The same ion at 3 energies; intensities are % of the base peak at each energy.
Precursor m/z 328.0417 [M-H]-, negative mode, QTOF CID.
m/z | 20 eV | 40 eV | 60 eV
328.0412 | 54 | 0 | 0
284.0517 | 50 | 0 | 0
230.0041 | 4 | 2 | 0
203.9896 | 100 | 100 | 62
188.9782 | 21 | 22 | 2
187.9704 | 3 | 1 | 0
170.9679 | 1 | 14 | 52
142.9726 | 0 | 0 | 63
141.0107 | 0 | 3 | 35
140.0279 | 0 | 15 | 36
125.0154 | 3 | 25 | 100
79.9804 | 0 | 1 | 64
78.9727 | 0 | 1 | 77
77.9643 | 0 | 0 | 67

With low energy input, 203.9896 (C7H7ClNO2S-) is the prominent product ion; with high energy input, 125.0154 (C7H6Cl-) is.
Fragments: 284.0517 C13H15ClNO2S-, 203.9896 C7H7ClNO2S-, 188.9782 C7H6ClO2S-, 170.9679 C7H4ClOS-, 142.9726 C6H4ClS-, 125.0154 C7H6Cl-, 79.9804 H2NO2S-, 78.9727 HNO2S-
Formula: C14H16ClNO4S
Smiles: Cc1cc(Cl)ccc1S(=O)(=O)N1CC2CC1(C(=O)O)C2C
